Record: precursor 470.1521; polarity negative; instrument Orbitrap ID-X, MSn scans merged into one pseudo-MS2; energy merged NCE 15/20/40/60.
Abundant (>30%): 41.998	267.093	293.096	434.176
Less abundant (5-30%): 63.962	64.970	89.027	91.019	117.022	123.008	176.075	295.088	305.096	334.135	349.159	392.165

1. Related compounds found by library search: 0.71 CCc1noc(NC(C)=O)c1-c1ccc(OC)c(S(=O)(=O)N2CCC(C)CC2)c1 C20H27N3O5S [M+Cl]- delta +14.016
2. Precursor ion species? [M+Cl]-
3. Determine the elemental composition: C21H29N3O5S
4. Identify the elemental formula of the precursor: C21H29ClN3O5S-
5. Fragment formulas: 434.176 C21H28N3O5S-, 392.165 C19H26N3O4S-, 349.159 C18H25N2O3S-, 293.096 C14H17N2O3S-, 176.075 C7H14NO2S-, 64.970 HO2S-, 63.962 O2S-, 41.998 CNO-
6. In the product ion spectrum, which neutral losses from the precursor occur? ClH (hydrogen chloride) to 434.176
7. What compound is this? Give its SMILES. CCc1noc(NC(C)=O)c1-c1ccc(OC)c(S(=O)(=O)NC2CCCCCC2)c1
8. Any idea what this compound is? N-{4-[3-(CYCLOHEPTYLSULFAMOYL)-4-METHOXYPHENYL]-3-ETHYL-1,2-OXAZOL-5-YL}ACETAMIDE
